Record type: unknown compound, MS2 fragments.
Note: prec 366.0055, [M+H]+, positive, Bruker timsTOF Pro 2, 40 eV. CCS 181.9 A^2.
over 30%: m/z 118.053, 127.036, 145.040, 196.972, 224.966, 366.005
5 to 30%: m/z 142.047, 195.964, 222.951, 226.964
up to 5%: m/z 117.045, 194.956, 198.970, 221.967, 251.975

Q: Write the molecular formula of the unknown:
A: C15H10BrF2N3O
Q: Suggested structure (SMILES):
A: O=C(NCc1cc(F)ccc1F)c1c[nH]c2ncc(Br)cc12
